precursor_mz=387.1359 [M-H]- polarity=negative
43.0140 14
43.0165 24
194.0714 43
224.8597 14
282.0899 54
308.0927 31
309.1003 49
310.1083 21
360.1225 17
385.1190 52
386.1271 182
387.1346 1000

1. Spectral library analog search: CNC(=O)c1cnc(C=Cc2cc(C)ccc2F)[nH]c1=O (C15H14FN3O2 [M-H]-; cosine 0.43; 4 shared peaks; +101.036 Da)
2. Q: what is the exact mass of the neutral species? 388.1436
3. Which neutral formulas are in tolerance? C24H16N6 (-1.2 ppm), C13H24ClF3N6S (+2.1 ppm), C21H25FN2S2 (-2.9 ppm), C16H28F3O3PS (-4.4 ppm), C18H26FO6P (-5.0 ppm); 66 CHNOPSFCl formulas within 5 ppm
4. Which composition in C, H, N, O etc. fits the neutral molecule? C24H16N6
5. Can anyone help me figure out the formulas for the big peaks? 309.1003 C19H11N5-; 308.0927 C19H10N5-; 194.0714 C12H8N3-
6. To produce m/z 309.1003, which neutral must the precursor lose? C5H4N
7. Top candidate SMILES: c1cc(-c2nc3ccc(-c4ccc5nc(-c6ccncc6)[nH]c5c4)cc3[nH]2)ccn1
8. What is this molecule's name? Ridinilazole
9. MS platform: Orbitrap ID-X
10. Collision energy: NCE 60%
